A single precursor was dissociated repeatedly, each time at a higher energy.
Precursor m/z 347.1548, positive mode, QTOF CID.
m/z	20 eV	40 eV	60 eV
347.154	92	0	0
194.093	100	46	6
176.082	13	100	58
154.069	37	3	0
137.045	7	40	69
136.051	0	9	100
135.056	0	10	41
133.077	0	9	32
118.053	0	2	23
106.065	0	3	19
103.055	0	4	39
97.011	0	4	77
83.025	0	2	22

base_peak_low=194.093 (C9H12N3O2+); base_peak_high=136.051 (C6H6N3O+)
1. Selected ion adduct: [M+H]+
2. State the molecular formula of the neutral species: C17H22N4O2S
3. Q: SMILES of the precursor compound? Cn1nc(C2CCCO2)cc1NC(=O)N1CCCC1c1cccs1
4. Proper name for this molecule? N-[1-methyl-3-(oxolan-2-yl)-1H-pyrazol-5-yl]-2-(thiophen-2-yl)pyrrolidine-1-carboxamide
